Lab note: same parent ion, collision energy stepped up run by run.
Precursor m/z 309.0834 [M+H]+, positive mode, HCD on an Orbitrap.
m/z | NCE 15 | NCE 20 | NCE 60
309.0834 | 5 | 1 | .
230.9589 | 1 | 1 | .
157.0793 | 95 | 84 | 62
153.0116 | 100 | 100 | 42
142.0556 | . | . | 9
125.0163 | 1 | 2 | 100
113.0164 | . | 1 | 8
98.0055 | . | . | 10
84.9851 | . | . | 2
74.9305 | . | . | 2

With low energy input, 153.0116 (C6H5N2OS+) is the prominent product ion; with high energy input, 125.0163 (C5H5N2S+) is.
Fragments	157.0793 C7H13N2S+; 153.0116 C6H5N2OS+; 125.0163 C5H5N2S+
Formula	C13H16N4OS2
Smiles	CC(C)(C)c1csc(NC(=O)CSc2ncccn2)n1
